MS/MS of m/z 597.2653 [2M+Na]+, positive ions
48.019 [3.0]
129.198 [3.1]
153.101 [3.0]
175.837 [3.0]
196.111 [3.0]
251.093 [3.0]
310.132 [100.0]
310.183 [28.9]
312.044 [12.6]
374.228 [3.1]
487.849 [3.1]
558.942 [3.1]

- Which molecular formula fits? C14H17N5O2
- Best-matching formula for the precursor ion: C28H34N10NaO4+
- In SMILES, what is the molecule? O=C(NCCc1nnc2n1CCCC2)c1ncccc1O
- Structure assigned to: 3-hydroxy-N-(2-{5H,6H,7H,8H-[1,2,4]triazolo[4,3-a]pyridin-3-yl}ethyl)pyridine-2-carboxamide
- Instrument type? Bruker timsTOF Pro 2
- Collision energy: 20 eV
- CCS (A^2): 201.9
